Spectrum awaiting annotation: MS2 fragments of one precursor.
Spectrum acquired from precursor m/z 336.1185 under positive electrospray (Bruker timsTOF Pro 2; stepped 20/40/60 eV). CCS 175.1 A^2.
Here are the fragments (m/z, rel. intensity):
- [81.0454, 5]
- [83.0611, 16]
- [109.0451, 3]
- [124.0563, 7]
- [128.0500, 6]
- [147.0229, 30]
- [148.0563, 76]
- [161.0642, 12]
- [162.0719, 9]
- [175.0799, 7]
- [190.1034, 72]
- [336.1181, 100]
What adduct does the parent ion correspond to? [M+H]+
Chemical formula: C16H18FN3O2S
Canonical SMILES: Cn1nccc1S(=O)(=O)N1CC2(CCCC2)c2cccc(F)c21
